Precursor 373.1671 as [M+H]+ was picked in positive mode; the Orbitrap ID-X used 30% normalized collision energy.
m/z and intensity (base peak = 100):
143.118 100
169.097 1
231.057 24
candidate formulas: C13H29ClN4O4S (+0.1 ppm), C19H21FN4O3 (+0.1 ppm), C19H29FO2S2 (+1.4 ppm), C11H25FN6O5S (+1.9 ppm), C14H21F5N4O2 (+3.6 ppm); 42 CHNOPSFCl formulas within 5 ppm
formula: C19H21FN4O3
fragments: 231.057 C12H8FN2O2+, 143.118 C7H15N2O+
groups: tertiary amine; urea; benzene ring; pyridine; piperazine; morpholine; aryl fluoride
smiles: O=C(Nc1ccc(Oc2ccc(F)cc2)nc1)N1CCN2CCOCC2C1
